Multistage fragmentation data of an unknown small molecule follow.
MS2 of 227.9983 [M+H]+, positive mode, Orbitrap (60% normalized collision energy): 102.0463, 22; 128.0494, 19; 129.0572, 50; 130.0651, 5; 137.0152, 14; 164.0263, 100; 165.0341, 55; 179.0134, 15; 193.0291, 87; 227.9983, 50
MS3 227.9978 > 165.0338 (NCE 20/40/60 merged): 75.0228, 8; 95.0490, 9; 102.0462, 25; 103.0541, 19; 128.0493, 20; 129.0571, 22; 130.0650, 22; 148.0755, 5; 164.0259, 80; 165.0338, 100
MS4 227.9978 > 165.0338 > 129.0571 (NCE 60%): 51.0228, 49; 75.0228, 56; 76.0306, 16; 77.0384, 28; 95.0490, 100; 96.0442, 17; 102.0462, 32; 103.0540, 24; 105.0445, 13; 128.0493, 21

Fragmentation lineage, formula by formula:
C10H8Cl2NO+ -(CClO)-> C9H8ClN+ -(ClH)-> C9H7N+
1. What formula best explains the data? C10H7Cl2NO
2. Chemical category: Quinolines and derivatives / Haloquinolines
3. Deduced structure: Cc1ccc2c(Cl)cc(Cl)c(O)c2n1
4. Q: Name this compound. Chlorquinaldol
